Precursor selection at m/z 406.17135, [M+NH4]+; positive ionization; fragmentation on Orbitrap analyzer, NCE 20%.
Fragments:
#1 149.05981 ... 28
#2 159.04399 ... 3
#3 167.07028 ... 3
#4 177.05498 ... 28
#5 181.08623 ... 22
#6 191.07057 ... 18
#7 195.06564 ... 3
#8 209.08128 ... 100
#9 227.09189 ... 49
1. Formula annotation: C17H24O10
2. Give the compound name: Geniposide
3. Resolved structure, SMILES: C1=C(CO)C2C(OC3OC(CO)C(O)C(O)C3O)OC=C(C(=O)OC)C2C1
4. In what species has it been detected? Gardenia jasminoides, Rehmannia glutinosa and 7 more
